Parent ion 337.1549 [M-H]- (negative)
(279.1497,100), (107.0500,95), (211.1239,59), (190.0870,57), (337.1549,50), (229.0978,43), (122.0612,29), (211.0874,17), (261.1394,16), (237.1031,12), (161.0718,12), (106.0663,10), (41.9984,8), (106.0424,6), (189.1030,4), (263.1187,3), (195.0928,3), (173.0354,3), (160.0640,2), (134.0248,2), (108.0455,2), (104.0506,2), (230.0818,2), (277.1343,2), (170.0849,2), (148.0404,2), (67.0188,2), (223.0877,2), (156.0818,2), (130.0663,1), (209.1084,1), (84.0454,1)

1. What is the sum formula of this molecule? C20H22N2O3
2. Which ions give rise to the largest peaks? 279.1497 C18H19N2O-; 211.1239 C14H15N2-; 107.0500 C7H7O-
3. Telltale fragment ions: 41.9984 = cyanate
4. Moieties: amide, benzene ring
5. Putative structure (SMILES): Cc1ccc(NC(=O)COc2ccccc2C)cc1NC(=O)C1CC1
6. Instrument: Orbitrap ID-X, MSn scans merged into one pseudo-MS2
7. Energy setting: merged NCE 20/30/40/60
